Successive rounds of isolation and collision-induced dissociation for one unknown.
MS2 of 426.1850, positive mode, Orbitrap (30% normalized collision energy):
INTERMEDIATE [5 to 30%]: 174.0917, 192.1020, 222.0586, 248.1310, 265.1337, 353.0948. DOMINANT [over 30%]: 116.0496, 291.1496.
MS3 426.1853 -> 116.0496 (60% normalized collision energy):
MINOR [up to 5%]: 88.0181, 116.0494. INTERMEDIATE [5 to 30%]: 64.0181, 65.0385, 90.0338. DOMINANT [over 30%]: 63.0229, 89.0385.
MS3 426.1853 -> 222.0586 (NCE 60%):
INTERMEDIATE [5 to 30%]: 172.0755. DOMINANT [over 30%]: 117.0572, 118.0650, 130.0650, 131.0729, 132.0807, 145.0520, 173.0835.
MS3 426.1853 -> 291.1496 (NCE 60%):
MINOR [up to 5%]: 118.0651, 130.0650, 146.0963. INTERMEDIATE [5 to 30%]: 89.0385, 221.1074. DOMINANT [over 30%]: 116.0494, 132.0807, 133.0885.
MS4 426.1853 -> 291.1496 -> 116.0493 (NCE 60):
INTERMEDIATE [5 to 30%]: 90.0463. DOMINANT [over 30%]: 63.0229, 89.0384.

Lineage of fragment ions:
C23H28N3O3S+ -(C15H22N2O3S)-> C8H6N+
C23H28N3O3S+ -(C12H16N2O)-> C11H12NO2S+
adduct: [M+H]+
formula: C23H27N3O3S
smiles: CC(=O)N1CCCc2ccc(S(=O)(=O)N(Cc3ccc(C#N)cc3)CC(C)C)cc21
